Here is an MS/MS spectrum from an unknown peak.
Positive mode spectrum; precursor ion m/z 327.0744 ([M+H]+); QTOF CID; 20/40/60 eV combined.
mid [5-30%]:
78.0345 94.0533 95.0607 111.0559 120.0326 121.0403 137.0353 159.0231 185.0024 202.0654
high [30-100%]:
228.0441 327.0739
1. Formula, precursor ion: C10H14F3N4O3S+
2. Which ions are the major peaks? 228.0441 C8H10N3O3S+; 185.0024 C6H5N2O3S+; 95.0607 C5H7N2+
3. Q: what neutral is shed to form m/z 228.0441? C2H4F3N
4. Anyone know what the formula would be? C10H13F3N4O3S
5. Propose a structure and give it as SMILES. CN(C)S(=O)(=O)c1ccc(NC(=O)NCC(F)(F)F)nc1
